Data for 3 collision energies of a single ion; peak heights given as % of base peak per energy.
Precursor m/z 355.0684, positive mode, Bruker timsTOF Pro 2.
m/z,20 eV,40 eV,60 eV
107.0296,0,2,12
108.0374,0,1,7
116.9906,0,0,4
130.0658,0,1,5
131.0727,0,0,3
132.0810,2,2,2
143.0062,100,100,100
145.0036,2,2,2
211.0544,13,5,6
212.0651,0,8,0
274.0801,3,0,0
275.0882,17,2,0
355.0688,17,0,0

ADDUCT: [M+H]+
FRAGMENTS: 211.0544 C9H11N2O2S+, 143.0062 C7H5ClF+, 107.0296 C7H4F+
FORMULA: C16H16ClFN2O2S
SMILES: NS(=O)(=O)c1ccc2c(c1)N(Cc1ccc(F)cc1Cl)CCC2
